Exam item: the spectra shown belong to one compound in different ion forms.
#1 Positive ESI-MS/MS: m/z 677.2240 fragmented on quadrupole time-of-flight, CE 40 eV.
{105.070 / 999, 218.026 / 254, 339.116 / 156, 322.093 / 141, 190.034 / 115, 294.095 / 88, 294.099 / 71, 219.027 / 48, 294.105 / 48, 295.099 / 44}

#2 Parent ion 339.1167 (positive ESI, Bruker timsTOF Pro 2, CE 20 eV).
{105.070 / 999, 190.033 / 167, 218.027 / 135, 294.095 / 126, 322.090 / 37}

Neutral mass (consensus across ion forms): 338.1084 from 677.2240 as [2M+H]+; 338.1094 from 339.1167 as [M+H]+
Formula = C19H18N2O2S
Fragments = from the [2M+H]+ precursor, 339.116 C19H19N2O2S+; 190.034 C10H8NOS+; 105.070 C8H9+
Smiles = c1cccc(-c2cn(CC(=O)NCc3ccccc3C)c(=O)s2)c1
